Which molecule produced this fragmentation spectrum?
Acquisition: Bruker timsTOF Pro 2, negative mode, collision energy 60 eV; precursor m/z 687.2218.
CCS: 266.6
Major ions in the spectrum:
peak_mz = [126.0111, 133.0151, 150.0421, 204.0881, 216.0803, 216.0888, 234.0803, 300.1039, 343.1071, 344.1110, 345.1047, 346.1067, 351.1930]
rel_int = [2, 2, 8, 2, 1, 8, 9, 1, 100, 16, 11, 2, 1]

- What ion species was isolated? [2M-H]-
- Determine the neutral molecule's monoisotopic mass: 344.1152
- For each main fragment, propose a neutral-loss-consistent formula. 343.1071 C16H16ClN6O-; 216.0888 C10H10N5O-; 150.0421 C5H4N5O-
- Molecular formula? C16H17ClN6O
- RDBE: 11
- Structure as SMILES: O=c1nc(NCC2CCN(c3ccccc3Cl)C2)[nH]c2[nH]ncc12
